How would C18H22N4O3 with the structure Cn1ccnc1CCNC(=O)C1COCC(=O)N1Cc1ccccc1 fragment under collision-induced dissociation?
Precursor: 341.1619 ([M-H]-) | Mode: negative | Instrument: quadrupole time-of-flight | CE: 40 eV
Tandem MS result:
m/z:77.0399 intensity:71 ann:C6H5-
m/z:116.0488 intensity:40 ann:C8H6N-
m/z:130.0663 intensity:52 ann:C9H8N-
m/z:132.0824 intensity:999 ann:C9H10N-
